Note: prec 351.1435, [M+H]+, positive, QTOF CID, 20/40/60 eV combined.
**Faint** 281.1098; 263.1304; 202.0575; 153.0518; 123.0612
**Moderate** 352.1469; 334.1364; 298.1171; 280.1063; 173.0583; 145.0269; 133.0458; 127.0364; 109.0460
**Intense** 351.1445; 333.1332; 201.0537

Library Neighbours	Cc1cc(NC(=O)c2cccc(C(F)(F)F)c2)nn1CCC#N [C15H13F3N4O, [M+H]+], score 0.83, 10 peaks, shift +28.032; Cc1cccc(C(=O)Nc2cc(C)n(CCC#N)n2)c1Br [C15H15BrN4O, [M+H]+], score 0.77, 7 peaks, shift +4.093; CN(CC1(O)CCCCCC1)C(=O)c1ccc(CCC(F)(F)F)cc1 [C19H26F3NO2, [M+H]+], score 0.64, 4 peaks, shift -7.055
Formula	C17H17F3N4O
Smiles	n1(CCC#N)nc(NC(=O)c2ccc(C(C)C(F)(F)F)cc2)cc1C
Name	N-[1-(2-cyanoethyl)-5-methyl-1H-pyrazol-3-yl]-4-(1,1,1-trifluoropropan-2-yl)benzamide
